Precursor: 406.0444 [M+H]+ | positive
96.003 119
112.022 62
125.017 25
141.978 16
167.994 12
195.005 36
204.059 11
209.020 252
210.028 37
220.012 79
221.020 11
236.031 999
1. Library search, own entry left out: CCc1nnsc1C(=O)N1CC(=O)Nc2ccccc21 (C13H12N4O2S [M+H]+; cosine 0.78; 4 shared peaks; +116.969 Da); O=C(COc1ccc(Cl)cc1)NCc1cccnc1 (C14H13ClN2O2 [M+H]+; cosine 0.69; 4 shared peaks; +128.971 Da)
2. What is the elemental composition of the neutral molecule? C18H16ClN3O2S2
3. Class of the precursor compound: Benzenoids > Phenol ethers
4. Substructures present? amide; benzene ring; thiazole; aryl chloride
5. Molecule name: GNF-Pf-2618
6. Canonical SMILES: Cc1nc(-c2nc3c(s2)CN(C(=O)COc2ccc(Cl)cc2)CC3)cs1
7. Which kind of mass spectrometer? Orbitrap ID-X
8. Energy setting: NCE 60%
